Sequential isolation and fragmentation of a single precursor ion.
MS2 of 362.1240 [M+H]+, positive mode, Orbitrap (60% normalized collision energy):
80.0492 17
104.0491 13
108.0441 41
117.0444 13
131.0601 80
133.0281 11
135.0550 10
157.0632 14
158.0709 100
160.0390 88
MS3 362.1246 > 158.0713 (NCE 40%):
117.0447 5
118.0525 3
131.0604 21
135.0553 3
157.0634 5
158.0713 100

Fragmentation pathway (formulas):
C19H16N5O3+ -(C10H8N2O3)-> C9H8N3+
Give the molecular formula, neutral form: C19H15N5O3
Top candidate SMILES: O=C(CN1C(=O)c2ccccc2C1=O)NCc1cccnc1-n1ccnc1
